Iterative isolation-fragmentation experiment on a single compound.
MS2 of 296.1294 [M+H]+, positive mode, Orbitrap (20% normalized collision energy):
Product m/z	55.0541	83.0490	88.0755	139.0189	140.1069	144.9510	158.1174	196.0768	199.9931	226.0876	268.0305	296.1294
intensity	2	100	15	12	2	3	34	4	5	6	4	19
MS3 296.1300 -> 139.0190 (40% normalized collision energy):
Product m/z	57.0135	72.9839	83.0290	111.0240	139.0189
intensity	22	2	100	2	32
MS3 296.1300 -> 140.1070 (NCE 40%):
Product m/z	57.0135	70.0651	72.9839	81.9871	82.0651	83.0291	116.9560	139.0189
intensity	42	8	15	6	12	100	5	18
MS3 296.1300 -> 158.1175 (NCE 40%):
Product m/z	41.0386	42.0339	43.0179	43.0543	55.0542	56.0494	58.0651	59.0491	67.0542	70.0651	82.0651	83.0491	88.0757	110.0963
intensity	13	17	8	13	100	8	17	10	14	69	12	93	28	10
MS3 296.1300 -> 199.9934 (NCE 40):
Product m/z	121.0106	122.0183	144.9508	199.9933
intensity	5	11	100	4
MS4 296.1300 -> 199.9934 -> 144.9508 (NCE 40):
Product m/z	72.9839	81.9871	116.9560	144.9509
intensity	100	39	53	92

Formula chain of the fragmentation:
C15H19FNO4+ -(C8H15NO2)-> C7H4FO2+
C15H19FNO4+ -(C7H5FO3)-> C8H14NO+
C15H19FNO4+ -(C7H3FO2)-> C8H16NO2+
formula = C15H18FNO4
smiles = CC1CN(C(=O)c2c(O)cccc2F)CC2(CCOC2)O1
